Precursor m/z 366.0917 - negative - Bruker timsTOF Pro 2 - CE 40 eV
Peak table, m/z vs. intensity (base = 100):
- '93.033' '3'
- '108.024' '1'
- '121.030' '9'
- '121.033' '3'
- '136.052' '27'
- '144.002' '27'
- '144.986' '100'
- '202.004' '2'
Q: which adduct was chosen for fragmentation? [M-H]-. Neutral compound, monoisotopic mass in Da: 367.0987. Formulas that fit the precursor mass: C18H19ClFNO4 (+0.9 ppm), C22H13F4N (+1.5 ppm), C12H17N9OS2 (-2.1 ppm), C10H24F2N3O3PS2 (+6.8 ppm), C9H20F2N3O8P (+9.2 ppm); 116 CHNOPSFCl formulas within 10 ppm. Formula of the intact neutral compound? C18H19ClFNO4. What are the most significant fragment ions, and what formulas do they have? 144.986 C6H3ClFO-, 121.030 C7H5O2-, 93.033 C6H5O-. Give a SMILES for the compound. COc1ccc(CCNC(=O)COc2ccc(F)c(Cl)c2)cc1OC.
